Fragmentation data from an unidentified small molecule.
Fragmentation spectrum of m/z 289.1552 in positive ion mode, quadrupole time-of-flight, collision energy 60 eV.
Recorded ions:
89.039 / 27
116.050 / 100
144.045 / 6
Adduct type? [M+H]+
Which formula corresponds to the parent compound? C16H20N2O3
Present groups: ester; amide; methoxy; benzene ring; indole
Deduced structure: COC(=O)CN(CC(C)C)C(=O)c1cccc2cc[nH]c12
Common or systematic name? methyl 2-[1-(1H-indol-7-yl)-N-(2-methylpropyl)formamido]acetate
